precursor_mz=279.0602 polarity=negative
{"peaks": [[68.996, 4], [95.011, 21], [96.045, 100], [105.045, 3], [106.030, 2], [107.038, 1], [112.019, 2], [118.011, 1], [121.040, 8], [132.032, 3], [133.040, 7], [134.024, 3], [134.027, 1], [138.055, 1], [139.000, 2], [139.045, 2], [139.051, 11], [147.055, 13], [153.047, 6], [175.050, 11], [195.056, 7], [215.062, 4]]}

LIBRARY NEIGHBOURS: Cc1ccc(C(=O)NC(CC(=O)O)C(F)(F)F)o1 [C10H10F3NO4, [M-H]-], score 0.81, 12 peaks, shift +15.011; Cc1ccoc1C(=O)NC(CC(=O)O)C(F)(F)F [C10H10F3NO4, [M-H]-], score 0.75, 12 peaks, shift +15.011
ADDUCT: [M-H]-
NEUTRAL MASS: 280.0671
CANDIDATE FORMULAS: C10H11F3N2O4 (+1.4 ppm), C15H14ClFO2 (+3.0 ppm), C5H15ClF2N6OS (-3.5 ppm), C8H16N4O3S2 (+3.9 ppm), C15H17ClOS (-5.0 ppm); 45 CHNOPSFCl formulas within 10 ppm
FORMULA: C10H11F3N2O4
FRAGMENTS: 147.055 C8H7N2O-; 96.045 C5H6NO-; 95.011 C3H2F3-
SMILES: c1(C)nc(C)c(C(=O)NC(CC(=O)O)C(F)(F)F)o1
INSTRUMENT: Bruker timsTOF Pro 2
COLLISION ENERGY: 40 eV
CCS: 158.3
